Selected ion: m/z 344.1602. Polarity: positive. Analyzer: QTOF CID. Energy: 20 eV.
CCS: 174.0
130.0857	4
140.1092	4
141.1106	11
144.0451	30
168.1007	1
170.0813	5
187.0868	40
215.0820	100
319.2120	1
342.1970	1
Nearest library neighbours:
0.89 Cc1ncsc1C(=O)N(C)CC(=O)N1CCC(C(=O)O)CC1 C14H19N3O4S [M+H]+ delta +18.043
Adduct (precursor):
[M+H]+
Candidate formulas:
C18H21N3O4 (-0.8 ppm), C14H25F3NO3P (+1.5 ppm), C13H22ClN7O2 (+1.7 ppm), C13H24F3N3O2S (-3.5 ppm), C9H20F3N9S (+4.3 ppm); 51 CHNOPSFCl formulas within 10 ppm
Provide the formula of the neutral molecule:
C18H21N3O4
Candidate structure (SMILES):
CN(CC(=O)N1CCCC(C(=O)O)C1)C(=O)c1cccc(CC#N)c1
